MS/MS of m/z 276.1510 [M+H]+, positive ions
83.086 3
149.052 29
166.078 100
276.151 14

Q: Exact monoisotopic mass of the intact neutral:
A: 275.1434
Q: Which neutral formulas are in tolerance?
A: C7H20ClF2N7 (+0.2 ppm), C15H18FN3O (+1.2 ppm), C8H15F2N9 (+6.8 ppm), C9H20F3N3O3 (-7.1 ppm); 12 CHNOPSFCl formulas within 10 ppm
Q: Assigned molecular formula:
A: C15H18FN3O
Q: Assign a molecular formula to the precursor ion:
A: C15H19FN3O+
Q: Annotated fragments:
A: 166.078 C8H9FN3+; 149.052 C8H6FN2+
Q: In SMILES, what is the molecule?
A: O=C(CCCC1CC1)NCc1nc2c(F)cccc2[nH]1
Q: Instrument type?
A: Bruker timsTOF Pro 2
Q: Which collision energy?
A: 20 eV
Q: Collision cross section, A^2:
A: 168.8
